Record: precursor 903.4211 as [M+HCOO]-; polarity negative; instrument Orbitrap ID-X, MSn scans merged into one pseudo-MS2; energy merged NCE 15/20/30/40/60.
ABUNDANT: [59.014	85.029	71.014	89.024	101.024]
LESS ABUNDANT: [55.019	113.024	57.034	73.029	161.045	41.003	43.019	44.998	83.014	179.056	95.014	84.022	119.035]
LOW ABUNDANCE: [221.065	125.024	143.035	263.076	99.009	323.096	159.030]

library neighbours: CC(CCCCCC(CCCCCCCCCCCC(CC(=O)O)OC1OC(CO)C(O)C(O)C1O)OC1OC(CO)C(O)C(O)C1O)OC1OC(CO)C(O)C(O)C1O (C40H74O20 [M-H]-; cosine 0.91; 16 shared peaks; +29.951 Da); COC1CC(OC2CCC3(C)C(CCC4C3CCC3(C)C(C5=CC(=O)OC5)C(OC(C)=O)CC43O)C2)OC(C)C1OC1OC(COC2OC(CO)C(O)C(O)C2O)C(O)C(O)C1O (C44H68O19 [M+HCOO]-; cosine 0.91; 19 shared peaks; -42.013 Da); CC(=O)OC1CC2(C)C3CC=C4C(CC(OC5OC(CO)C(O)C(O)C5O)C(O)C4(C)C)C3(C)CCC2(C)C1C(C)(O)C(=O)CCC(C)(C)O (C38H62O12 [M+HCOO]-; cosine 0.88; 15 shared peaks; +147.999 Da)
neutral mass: 858.4249
formula: C42H66O18
fragments: 85.029 C4H5O2-, 71.014 C3H3O2-, 59.014 C2H3O2-
class: Steroid lactones
np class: Terpenoids; Steroids; Cardenolides
smiles: COC1C(O)C(OC2CCC3(C)C(CCC4C3CCC3(C)C(C5=CC(=O)OC5)CCC43O)C2)OC(C)C1OC1OC(COC2OC(CO)C(O)C(O)C2O)C(O)C(O)C1O
name: Thevetin B
main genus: Thevetia
